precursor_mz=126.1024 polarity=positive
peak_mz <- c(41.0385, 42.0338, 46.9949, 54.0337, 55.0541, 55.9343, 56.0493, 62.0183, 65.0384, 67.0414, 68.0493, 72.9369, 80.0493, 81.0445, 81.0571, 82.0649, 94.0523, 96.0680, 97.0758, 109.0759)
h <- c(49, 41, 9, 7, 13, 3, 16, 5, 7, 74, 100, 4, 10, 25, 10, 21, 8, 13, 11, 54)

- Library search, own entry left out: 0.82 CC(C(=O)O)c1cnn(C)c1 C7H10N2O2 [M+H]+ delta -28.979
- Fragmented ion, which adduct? [M+H]+
- What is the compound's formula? C6H11N3
- NPClassifier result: Alkaloids; Histidine alkaloids; Imidazole alkaloids
- Annotated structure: C(N)Cc1cn(C)cn1
- What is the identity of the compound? 1-Methylhistamine
- MS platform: Orbitrap ID-X
- Which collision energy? NCE 60
